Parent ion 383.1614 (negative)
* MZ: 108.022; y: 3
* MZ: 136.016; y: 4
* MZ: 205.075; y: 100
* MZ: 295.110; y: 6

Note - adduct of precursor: [M-H]-. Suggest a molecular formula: C21H24N2O5. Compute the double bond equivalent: 11. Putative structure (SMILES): COc1ccc(NC(=O)COc2ccc(C(=O)N3CCCC3)cc2OC)cc1. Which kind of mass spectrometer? Orbitrap ID-X. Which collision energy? 60% (normalized).
